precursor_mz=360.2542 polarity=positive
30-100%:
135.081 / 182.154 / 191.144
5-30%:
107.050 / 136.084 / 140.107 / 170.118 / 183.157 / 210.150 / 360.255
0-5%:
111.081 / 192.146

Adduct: [M+H]+
Neutral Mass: 359.2460
Candidate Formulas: C22H33NO3 (+2.4 ppm), C19H37NO3S (-6.9 ppm), C20H32F3NO (+9.3 ppm); 15 CHNOPSFCl formulas within 10 ppm
Formula: C22H33NO3
Fragments: 191.144 C13H19O+; 182.154 C11H20NO+; 135.081 C9H11O+
Smiles: O(CC(C)C)c1ccc(C(C)(C)C(=O)N2CCC3(CCCOC3)C2)cc1
Name: 2-methyl-2-[4-(2-methylpropoxy)phenyl]-1-{7-oxa-2-azaspiro[4.5]decan-2-yl}propan-1-one
Instrument: Bruker timsTOF Pro 2
Collision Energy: 40 eV
Ccs: 194.2
